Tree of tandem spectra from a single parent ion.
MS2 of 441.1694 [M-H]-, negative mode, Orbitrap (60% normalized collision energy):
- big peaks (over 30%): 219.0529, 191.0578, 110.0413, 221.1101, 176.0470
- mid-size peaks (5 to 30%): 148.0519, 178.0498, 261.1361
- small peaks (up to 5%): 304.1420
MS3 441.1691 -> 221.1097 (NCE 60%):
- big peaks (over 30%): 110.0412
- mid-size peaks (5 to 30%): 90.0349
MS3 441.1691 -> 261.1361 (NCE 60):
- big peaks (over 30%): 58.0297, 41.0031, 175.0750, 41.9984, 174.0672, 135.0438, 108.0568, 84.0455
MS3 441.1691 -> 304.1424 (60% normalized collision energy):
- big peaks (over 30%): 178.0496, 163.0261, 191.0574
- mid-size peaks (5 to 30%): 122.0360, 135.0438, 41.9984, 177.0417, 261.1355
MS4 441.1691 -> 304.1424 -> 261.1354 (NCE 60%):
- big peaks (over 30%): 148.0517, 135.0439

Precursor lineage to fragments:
C21H22FN6O4- -(C9H8N4O3)-> C12H14FN2O-
Question: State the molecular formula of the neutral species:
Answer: C21H23FN6O4
Question: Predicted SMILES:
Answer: Cn1c(=O)[nH]c(=O)c2[nH]c(CCC(=O)N3CCC(C(=O)Nc4cccc(F)c4)CC3)nc21
